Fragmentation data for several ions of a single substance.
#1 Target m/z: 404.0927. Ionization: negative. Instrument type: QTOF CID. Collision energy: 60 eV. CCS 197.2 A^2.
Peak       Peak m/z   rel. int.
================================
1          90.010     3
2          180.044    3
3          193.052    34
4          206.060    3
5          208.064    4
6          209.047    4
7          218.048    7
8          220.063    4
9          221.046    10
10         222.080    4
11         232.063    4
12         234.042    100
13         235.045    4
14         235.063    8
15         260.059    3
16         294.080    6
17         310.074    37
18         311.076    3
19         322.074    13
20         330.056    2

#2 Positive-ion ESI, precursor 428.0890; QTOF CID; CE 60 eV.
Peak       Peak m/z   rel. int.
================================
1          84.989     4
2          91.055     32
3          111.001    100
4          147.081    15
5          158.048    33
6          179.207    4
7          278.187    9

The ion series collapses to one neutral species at 405.1000 from 404.0927 as [M-H]-; 405.0998 from 428.0890 as [M+Na]+.
Formula	C21H16ClN5O2
Fragments	from the [M-H]- precursor, 322.074 C19H8N5O-; 310.074 C18H8N5O-; 234.042 C12H4N5O-; 221.046 C12H5N4O-; 193.052 C11H5N4-
Smiles	COCCn1c(NC(=O)c2ccccc2Cl)c(C#N)c2nc3ccccc3nc21
